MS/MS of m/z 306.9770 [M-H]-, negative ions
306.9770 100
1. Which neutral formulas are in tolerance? C13H9ClN2OS2 (-0.7 ppm), C10H10ClO7P (-3.2 ppm), C7H6Cl2N6O4 (+4.9 ppm); 40 CHNOPSFCl formulas within 5 ppm
2. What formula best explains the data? C13H9ClN2OS2
3. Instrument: Orbitrap ID-X
4. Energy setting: NCE 20
